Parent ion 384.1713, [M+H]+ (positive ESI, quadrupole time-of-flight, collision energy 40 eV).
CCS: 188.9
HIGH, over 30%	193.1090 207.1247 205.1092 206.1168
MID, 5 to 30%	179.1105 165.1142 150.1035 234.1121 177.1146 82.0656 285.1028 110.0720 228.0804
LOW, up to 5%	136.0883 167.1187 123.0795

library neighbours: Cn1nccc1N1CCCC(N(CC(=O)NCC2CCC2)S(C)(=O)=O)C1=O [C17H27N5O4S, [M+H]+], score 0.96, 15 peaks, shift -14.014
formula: C16H25N5O4S
groups: amide; lactam; sulfonamide; pyrazole
smiles: Cn1nccc1N1CCCC(N(CC(=O)NCC2CC2)S(C)(=O)=O)C1=O
